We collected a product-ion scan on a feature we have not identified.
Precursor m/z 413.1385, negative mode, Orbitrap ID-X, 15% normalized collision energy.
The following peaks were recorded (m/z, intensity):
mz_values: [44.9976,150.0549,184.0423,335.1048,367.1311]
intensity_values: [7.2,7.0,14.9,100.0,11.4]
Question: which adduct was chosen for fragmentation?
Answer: [M+HCOO]-
Question: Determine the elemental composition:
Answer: C17H24N2O5S
Question: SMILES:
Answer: N(CCC(=O)NC(CCSC)C(=O)OC)C(=O)c1cccc(OC)c1
Question: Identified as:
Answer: methyl N-((3-methoxyphenyl)carbonyl)-beta-alanylmethioninate
